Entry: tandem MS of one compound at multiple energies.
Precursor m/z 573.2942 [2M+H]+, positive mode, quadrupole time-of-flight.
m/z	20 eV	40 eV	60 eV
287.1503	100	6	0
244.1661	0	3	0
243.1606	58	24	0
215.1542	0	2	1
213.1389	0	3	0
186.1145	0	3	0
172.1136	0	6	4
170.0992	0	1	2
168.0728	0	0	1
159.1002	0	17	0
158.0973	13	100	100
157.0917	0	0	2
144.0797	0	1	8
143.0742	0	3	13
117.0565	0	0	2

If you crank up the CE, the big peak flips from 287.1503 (C15H19N4O2+) to 158.0973 (C11H12N+).
Question: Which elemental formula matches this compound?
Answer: C15H18N4O2
Question: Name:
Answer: 1-(2-ethyl-1,2,3,4-tetrahydroisoquinolin-5-yl)-5-methyl-1H-1,2,3-triazole-4-carboxylic acid
Question: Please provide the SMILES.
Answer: CCN1CCc2c(cccc2-n2nnc(C(=O)O)c2C)C1
